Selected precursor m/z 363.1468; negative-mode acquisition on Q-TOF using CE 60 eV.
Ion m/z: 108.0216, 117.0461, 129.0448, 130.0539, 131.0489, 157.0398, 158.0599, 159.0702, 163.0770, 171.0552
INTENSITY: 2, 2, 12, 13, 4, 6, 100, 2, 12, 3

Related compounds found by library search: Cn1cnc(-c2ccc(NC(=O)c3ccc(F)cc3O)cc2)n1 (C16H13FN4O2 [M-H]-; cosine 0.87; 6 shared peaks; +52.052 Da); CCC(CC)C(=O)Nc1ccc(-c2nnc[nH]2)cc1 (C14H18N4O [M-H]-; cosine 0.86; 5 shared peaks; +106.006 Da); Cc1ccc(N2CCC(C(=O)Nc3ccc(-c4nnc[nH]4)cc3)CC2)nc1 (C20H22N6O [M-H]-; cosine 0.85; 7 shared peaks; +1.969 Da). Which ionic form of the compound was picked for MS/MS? [M-H]-. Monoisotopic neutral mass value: 364.1535. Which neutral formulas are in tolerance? C13H26ClN6O2P (-0.7 ppm), C20H20N4O3 (+1.5 ppm), C11H27Cl2FN6O2 (-4.3 ppm), C13H17FN10O2 (+5.7 ppm), C17H30Cl2N2S (+9.3 ppm); 84 CHNOPSFCl formulas within 10 ppm. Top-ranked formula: C20H20N4O3. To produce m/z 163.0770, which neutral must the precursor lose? C10H8N4O. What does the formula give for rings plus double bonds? 13. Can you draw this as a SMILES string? c1cc(-c2nnc[nH]2)ccc1NC(=O)COc1cccc2c1OC(C)(C)C2. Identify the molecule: 2-[(2,2-dimethyl-2,3-dihydro-1-benzofuran-7-yl)oxy]-N-[4-(4H-1,2,4-triazol-3-yl)phenyl]acetamide.
